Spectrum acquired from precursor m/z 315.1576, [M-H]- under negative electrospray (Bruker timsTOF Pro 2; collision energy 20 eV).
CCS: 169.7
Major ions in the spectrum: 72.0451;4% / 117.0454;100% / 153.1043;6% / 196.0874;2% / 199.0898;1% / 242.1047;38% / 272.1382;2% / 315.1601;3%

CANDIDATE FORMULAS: C15H20N6O2 (+0.3 ppm), C8H25FN8S2 (+6.7 ppm), C17H26F2OS (-7.5 ppm); 30 CHNOPSFCl formulas within 10 ppm
FORMULA: C15H20N6O2
FRAGMENTS: 242.1047 C12H12N5O-; 153.1043 C8H13N2O-; 72.0451 C3H6NO-
SMILES: CNC(=O)CC1(O)CCCN(c2nnnn2-c2ccccc2)C1
